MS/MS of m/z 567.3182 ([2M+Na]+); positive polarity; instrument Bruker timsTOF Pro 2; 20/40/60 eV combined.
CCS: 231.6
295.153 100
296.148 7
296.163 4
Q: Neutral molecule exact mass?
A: 272.1637
Q: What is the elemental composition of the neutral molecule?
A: C15H20N4O
Q: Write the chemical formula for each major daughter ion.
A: 295.153 C15H20N4NaO+
